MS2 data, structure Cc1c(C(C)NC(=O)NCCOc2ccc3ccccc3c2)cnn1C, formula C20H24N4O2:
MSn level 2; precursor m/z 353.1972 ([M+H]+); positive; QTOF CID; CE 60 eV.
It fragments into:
123.0921:100[C7H11N2+] 97.0763:26[C5H9N2+] 82.0654:13 67.0419:7 80.0498:6[C5H6N+] 70.0293:5[C3H4NO+] 108.0682:5[C6H8N2+] 166.0974:4[C8H12N3O+] 95.0608:4[C5H7N2+] 107.0609:3[C6H7N2+] 121.0767:3[C7H9N2+]
CCS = 175.7
